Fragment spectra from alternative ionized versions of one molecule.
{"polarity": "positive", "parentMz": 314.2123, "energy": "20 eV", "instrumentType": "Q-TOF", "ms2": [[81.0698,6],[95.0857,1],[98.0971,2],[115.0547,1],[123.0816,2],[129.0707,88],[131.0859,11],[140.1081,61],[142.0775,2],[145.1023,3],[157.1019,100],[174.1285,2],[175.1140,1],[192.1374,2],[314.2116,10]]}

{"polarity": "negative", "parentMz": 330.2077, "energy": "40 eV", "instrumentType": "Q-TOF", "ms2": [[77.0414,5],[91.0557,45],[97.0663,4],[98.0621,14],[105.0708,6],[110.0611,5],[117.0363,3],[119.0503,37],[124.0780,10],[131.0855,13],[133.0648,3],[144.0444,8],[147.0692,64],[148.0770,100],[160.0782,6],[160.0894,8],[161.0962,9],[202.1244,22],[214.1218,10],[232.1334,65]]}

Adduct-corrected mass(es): 331.2156 from 314.2123 as [M+H-H2O]+, 331.2150 from 330.2077 as [M-H]-.
1. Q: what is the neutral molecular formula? C20H29NO3
2. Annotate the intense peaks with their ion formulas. from the [M-H]- precursor, 232.1334 C14H18NO2-; 148.0770 C9H10NO-; 147.0692 C9H9NO-; 119.0503 C8H7O-; 91.0557 C7H7-
3. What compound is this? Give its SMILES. O=C(CC1(O)CCCCC1)NC(CC1CCOC1)c1ccccc1
4. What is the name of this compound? 2-(1-hydroxycyclohexyl)-N-[2-(oxolan-3-yl)-1-phenylethyl]acetamide
